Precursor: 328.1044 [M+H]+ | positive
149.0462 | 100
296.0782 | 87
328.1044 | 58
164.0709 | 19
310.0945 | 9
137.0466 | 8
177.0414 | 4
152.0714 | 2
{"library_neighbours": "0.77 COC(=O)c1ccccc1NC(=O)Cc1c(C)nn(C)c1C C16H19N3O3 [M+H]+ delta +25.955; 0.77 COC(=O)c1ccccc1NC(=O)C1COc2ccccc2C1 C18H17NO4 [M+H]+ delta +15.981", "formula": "C15H13N5O4", "fragments": "310.0945 C15H12N5O3+; 296.0782 C14H10N5O3+; 164.0709 C9H10NO2+; 149.0462 C6H5N4O+; 137.0466 C5H5N4O+", "rdbe": "12", "groups": "ester, amide, methoxy, benzene ring, pyrazole, pyrimidine", "smiles": "COC(=O)c1cccc(NC(=O)Cn2[nH]cc3c(=O)ncnc2-3)c1", "instrument": "Bruker timsTOF Pro 2", "collision_energy": "20 eV", "ccs": "179.0"}
